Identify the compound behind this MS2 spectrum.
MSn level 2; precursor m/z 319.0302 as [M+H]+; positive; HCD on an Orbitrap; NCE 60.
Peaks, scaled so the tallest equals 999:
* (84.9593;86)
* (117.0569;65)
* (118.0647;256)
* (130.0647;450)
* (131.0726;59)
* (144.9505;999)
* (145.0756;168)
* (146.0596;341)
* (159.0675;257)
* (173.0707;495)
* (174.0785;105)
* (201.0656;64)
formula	C15H11ClN2O2S
smiles	O=C(NCc1ccnc(-c2ccco2)c1)c1ccc(Cl)s1
